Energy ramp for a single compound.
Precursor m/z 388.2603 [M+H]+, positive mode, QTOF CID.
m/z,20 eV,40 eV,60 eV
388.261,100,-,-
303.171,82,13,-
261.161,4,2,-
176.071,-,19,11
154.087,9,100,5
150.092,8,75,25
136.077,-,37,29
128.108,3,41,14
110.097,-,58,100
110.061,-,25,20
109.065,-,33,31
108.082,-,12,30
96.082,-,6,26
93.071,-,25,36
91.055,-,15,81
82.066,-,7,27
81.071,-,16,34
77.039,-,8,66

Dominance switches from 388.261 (C22H34N3O3+) to 110.097 (C7H12N+) across the collision energy range.
FORMULA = C22H33N3O3
SMILES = COc1ccccc1C(CNC(=O)N1CCC(O)CC12CC2)N1CCCCC1
